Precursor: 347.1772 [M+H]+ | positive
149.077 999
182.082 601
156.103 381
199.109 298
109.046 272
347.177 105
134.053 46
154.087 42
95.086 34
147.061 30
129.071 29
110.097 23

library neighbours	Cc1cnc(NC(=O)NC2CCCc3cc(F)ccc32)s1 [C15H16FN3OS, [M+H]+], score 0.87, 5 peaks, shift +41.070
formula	C19H23FN2O3
fragments	199.109 C9H15N2O3+, 182.082 C9H12NO3+, 156.103 C8H14NO2+, 149.077 C10H10F+, 109.046 C7H6F+
diagnostic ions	109.046 = fluorobenzyl
smiles	O=C(NC1CCCc2cc(F)ccc21)N1CCC2(CCOC2=O)CC1
instrument	Bruker timsTOF Pro 2
collision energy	20/40/60 eV combined
ccs	180.2
